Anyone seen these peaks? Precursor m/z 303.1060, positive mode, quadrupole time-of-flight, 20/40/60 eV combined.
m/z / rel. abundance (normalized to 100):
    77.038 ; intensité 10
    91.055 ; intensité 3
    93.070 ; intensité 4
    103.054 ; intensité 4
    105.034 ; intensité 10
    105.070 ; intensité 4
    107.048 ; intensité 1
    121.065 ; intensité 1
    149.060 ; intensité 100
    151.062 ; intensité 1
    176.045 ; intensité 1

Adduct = [M+H]+
Neutral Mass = 302.0977
Diagnostic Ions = 91.055 = benzyl/tropylium; 77.038 = phenyl
Formula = C17H18O3S
Rdbe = 9
Groups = benzene ring
Smiles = Cc1ccccc1CS(=O)Cc1cccc2c1OCCO2
